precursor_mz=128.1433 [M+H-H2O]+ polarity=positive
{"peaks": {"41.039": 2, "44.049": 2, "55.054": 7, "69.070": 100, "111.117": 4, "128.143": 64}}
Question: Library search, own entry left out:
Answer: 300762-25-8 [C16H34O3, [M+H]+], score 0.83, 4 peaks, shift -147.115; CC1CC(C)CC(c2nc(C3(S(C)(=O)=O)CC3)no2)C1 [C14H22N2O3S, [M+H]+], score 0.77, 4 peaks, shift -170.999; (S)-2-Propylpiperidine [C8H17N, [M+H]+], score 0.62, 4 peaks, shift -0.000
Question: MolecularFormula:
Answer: C8H19NO
Question: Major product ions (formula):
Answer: 111.117 C8H15+; 69.070 C5H9+; 55.054 C4H7+
Question: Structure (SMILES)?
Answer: CC(N)CCCC(C)(C)O
Question: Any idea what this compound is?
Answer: heptaminol
Question: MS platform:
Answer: Orbitrap ID-X
Question: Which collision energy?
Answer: NCE 20%
